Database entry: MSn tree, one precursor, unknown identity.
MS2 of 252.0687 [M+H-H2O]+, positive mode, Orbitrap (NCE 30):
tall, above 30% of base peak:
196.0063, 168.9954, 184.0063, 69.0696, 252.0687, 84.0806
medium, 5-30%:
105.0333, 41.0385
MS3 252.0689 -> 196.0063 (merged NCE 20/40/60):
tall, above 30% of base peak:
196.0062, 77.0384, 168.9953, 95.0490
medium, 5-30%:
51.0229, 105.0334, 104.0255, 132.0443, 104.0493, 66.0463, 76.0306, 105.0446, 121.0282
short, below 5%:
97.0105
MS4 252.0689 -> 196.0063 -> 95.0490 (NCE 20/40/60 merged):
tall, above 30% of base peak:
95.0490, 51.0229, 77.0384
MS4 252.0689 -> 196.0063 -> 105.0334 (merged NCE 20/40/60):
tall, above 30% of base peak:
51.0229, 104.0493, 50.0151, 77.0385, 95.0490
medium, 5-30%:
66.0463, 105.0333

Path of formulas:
C12H14NO3S+ -(C4H8)-> C8H6NO3S+ -(CHNO2S)-> C7H5O+
{"formula": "C12H15NO4S", "smiles": "O=C(O)c1ccccc1S(=O)(=O)N1CCCCC1"}
